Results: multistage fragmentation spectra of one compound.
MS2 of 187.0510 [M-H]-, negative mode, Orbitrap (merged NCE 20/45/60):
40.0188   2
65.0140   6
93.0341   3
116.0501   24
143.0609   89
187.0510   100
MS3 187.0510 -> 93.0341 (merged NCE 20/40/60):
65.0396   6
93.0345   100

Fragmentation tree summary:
C10H7N2O2- -(C4H2N2O)-> C6H5O-
1. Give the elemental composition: C10H8N2O2
2. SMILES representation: C(=O)(O)c1ccc(-c2cnc[nH]2)cc1
3. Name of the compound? 4-(1H-Imidazol-4-yl)benzoic Acid
